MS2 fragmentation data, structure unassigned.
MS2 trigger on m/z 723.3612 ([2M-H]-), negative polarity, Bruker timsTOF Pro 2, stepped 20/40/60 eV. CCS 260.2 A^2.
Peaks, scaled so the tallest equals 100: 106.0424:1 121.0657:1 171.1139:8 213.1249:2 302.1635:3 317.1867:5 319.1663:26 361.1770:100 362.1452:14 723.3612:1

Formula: C19H26N2O5
Smiles: c1ccc(OC)c(CC(=O)N2CCCC(N(CC(=O)O)C(C)=O)CC2)c1
Name: 2-(N-{1-[2-(2-methoxyphenyl)acetyl]azepan-4-yl}acetamido)acetic acid
